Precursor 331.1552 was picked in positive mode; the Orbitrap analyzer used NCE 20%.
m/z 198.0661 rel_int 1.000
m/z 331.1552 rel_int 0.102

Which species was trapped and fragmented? [M+H-H2O]+. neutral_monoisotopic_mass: 348.1586. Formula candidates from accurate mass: C20H20N4O2 (-0.4 ppm), C17H21FN4O3 (-3.7 ppm), C15H28F4S2 (+4.7 ppm); 31 CHNOPSFCl formulas within 5 ppm. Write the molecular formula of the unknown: C20H20N4O2. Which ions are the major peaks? 198.0661 C11H8N3O+. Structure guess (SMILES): CC(NC(=O)c1ccc(Nc2ncccn2)cc1)C(O)c1ccccc1.
